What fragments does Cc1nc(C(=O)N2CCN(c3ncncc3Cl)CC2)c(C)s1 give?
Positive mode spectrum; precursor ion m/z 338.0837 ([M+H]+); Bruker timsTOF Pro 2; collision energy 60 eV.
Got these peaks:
strong (>30%): 70.996 98.991 140.017 [C6H6NOS+]
medium (5-30%): 112.022 [C5H6NS+]
weak (<5%): 83.967 129.022 139.033 [C6H7N2S+] 158.028 209.075 [C10H13N2OS+]
